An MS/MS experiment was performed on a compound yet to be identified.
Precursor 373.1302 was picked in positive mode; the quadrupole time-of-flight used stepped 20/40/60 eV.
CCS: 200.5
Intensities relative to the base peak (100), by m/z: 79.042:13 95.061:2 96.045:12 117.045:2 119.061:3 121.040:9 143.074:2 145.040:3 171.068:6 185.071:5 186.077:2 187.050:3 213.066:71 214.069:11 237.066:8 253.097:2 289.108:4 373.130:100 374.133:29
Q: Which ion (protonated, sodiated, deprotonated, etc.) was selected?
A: [M+H]+
Q: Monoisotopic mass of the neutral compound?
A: 372.1222
Q: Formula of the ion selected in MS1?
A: C21H17N4O3+
Q: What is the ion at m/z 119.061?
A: C7H7N2+
Q: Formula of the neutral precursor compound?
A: C21H16N4O3
Q: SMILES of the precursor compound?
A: Cc1onc(-c2ccncc2)c1C(=O)Nc1ccc(Oc2ccncc2)cc1
